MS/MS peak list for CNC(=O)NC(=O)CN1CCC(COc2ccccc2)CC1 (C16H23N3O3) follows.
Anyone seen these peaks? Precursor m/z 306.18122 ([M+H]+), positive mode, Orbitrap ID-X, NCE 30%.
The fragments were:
[110.09642, 7] <C7H12N+>
[155.11784, 5] <C8H15N2O+>
[181.09731, 30] <C9H13N2O2+>
[204.13840, 100] <C13H18NO+>
[249.15997, 15] <C14H21N2O2+>
[275.13931, 65] <C15H19N2O3+>
